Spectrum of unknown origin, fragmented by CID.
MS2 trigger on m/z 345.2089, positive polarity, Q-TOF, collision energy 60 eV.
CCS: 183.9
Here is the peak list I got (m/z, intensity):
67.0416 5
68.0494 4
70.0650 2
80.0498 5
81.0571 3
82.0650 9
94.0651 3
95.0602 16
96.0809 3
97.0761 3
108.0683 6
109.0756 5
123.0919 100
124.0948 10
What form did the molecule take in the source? [M+H]+. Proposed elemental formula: C19H25FN4O. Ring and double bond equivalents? 9. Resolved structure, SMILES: c1ccc(C(=O)NC2CCN(Cc3cn(C)nc3CC)CC2)c(F)c1.
